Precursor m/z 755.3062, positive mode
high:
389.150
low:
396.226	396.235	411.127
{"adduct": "[2M+Na]+", "formula": "C21H22N2O4", "rdbe": "12", "smiles": "c1cccc2c1CCN(C(C)=O)C2CC(=O)NCc1cccc(C(=O)O)c1", "instrument": "Bruker timsTOF Pro 2", "collision_energy": "20/40/60 eV combined", "ccs": "266.1"}
